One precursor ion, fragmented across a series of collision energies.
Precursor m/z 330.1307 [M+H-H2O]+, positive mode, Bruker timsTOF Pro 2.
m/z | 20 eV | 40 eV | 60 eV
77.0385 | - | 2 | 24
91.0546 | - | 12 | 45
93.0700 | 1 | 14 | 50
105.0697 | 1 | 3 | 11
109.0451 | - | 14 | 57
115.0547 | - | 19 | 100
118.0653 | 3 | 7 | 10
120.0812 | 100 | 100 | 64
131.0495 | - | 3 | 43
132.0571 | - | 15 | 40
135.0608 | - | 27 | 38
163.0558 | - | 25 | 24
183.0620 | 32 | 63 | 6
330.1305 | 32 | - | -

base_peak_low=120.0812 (C8H10N+); base_peak_high=115.0547 (C9H7+)
Question: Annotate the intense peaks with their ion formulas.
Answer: 183.0620 C10H9F2O+, 163.0558 C10H8FO+, 135.0608 C9H8F+, 132.0571 C9H8O+, 131.0495 C9H7O+, 120.0812 C8H10N+, 118.0653 C8H8N+, 115.0547 C9H7+
Question: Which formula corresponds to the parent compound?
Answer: C19H19F2NO3
Question: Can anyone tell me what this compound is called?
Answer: rac-(2R,3R)-2-(difluoromethyl)-N-{[2-(hydroxymethyl)phenyl]methyl}-3,4-dihydro-2H-1-benzopyran-3-carboxamide
Question: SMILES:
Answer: O=C(NCc1ccccc1CO)C1Cc2ccccc2OC1C(F)F
